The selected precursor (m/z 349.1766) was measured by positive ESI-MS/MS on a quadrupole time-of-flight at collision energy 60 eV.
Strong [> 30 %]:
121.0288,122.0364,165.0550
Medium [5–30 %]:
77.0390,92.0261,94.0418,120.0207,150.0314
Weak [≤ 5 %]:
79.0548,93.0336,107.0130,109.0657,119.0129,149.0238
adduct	[M+H]+
neutral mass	348.1685
precursor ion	C18H25N2O5+
fragments	165.0550 C9H9O3+, 150.0314 C8H6O3+, 122.0364 C7H6O2+, 121.0288 C7H5O2+, 120.0207 C7H4O2+, 94.0418 C6H6O+, 92.0261 C6H4O+, 77.0390 C6H5+
diagnostic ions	77.0390 = phenyl
formula	C18H24N2O5
rdbe	8
groups	amide, methoxy, benzene ring, piperazine
smiles	O(C)c1c(OC)cccc1C(=O)N1CCN(C(=O)C2CCOC2)CC1
